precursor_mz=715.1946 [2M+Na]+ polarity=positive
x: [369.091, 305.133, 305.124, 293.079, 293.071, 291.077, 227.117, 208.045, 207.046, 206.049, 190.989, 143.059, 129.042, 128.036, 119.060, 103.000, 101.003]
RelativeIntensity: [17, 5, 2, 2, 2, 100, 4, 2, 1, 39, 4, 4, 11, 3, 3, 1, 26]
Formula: C14H22N2O4S2
Fragments: 369.091 C14H22N2NaO4S2+, 101.003 C2H6NaOS+
Smiles: COC(CS(=O)(=O)Nc1ccccc1N=S(C)(C)=O)C1CC1
Instrument: Bruker timsTOF Pro 2
Collision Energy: 60 eV
Ccs: 252.9
